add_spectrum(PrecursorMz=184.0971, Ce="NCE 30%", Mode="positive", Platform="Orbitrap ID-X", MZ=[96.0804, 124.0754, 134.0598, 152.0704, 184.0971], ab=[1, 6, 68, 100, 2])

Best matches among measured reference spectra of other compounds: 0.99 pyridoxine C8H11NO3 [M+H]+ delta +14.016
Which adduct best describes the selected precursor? [M+H]+
Give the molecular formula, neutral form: C9H13NO3
Parent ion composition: C9H14NO3+
npclassifier: Alkaloids > Nicotinic acid alkaloids
Putative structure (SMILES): COCc1c(CO)cnc(C)c1O
What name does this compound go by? Ginkgotoxin
